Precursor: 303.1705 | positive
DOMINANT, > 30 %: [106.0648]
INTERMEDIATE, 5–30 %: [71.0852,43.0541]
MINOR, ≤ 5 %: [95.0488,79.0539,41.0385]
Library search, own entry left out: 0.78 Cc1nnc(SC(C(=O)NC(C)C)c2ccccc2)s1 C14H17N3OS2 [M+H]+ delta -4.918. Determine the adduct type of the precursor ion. [M+H]+. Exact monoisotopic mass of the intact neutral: 302.1630. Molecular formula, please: C17H22N2O3. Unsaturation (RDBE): 8. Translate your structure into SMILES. O=C1CCC(=O)N1CN(C(=O)CCCCC)c1ccccc1. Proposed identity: N-[(2,5-dioxopyrrolidin-1-yl)methyl]-N-phenylhexanamide. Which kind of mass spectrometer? Orbitrap ID-X. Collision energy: NCE 60%.
